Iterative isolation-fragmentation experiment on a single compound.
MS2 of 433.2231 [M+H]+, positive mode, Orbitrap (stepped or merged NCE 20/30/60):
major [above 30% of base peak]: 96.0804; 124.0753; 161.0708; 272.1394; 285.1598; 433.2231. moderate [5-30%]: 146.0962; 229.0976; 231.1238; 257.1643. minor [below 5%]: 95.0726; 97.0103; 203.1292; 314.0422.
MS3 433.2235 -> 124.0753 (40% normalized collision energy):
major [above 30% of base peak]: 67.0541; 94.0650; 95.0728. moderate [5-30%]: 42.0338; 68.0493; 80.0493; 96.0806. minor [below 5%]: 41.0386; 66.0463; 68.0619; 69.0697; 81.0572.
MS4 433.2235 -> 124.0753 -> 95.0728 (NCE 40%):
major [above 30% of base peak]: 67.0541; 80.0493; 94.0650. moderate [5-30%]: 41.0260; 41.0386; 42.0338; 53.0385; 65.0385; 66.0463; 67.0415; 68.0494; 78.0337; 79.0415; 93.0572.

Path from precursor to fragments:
C25H29N4O3+ -(C18H19N3O2)-> C7H10NO+ -(CHO)-> C6H9N+
{"formula": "C25H28N4O3", "smiles": "COc1ccc(-c2noc(C3CCN(CC(=O)Nc4ccc5c(c4)CCC5)CC3)n2)cc1"}
